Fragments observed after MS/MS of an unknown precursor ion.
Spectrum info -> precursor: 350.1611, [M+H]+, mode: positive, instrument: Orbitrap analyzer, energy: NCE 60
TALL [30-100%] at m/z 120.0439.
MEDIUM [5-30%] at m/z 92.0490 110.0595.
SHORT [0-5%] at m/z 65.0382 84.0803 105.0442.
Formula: C19H19N5O2
Smiles: Cc1ccc(C(=O)N2CCCCC2c2nc(-c3cccnc3)no2)cn1
